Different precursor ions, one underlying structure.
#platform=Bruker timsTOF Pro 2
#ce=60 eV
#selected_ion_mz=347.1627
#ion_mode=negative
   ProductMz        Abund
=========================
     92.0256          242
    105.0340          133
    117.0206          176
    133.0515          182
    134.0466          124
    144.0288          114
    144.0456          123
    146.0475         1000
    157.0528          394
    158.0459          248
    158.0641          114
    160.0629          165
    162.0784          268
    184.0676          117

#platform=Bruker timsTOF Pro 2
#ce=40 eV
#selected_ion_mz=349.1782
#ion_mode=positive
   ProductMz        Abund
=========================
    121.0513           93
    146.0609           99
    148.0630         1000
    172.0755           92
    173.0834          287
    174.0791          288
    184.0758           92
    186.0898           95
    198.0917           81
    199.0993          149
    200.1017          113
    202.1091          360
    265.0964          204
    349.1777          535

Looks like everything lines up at 348.1700 from 347.1627 as [M-H]-, 348.1709 from 349.1782 as [M+H]+ neutral.
formula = C19H20N6O
fragments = from the [M-H]- precursor, 158.0641 C10H8NO-; 157.0528 C8H5N4-; 146.0475 C6H4N5-; 144.0456 C9H6NO-; 117.0206 C5HN4-
smiles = COc1ccc2[nH]cc(C3CCN(c4ncnc5[nH]ncc45)CC3)c2c1
